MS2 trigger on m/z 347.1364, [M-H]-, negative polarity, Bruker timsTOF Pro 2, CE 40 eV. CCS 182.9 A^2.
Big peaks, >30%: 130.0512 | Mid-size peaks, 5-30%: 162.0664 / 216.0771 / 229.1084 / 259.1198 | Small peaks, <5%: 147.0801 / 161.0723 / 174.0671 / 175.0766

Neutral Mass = 348.1434
Precursor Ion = C16H19N4O5-
Fragments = 259.1198 C13H15N4O2-; 162.0664 C8H8N3O-; 130.0512 C5H8NO3-
Formula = C16H20N4O5
Rdbe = 9
Groups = carboxylic acid, amide, phenol, morpholine, pyrazole, pyrimidine
Smiles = Cc1nc2cc(O)nn2c(C)c1CCC(=O)N1CCOC(C(=O)O)C1
